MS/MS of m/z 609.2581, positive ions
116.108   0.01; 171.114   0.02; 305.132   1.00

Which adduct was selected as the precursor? [2M+H]+
Based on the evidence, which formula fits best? C16H20N2O2S
Groups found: alcohol, urea, benzene ring, thiophene
Give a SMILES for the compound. O=C(NCc1cc2ccccc2s1)NC1CCCC(O)C1
MS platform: Bruker timsTOF Pro 2
Energy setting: 20 eV
CCS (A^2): 244.8
